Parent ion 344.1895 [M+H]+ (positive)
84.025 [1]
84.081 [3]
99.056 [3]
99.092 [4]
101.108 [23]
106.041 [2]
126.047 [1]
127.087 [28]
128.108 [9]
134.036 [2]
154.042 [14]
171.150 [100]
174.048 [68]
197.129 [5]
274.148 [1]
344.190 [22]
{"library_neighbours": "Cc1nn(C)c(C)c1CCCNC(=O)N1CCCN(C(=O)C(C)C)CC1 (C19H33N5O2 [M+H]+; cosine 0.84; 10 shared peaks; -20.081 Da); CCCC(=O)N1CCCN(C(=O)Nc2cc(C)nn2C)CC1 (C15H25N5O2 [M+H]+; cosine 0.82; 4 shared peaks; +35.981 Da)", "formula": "C15H23F2N5O2", "fragments": "174.048 C6H6F2N3O+; 171.150 C9H19N2O+; 127.087 C6H11N2O+", "smiles": "CC(C)C(=O)N1CCCN(C(=O)Nc2ccn(CC(F)F)n2)CC1", "instrument": "Bruker timsTOF Pro 2", "collision_energy": "stepped 20/40/60 eV", "ccs": "173.9"}
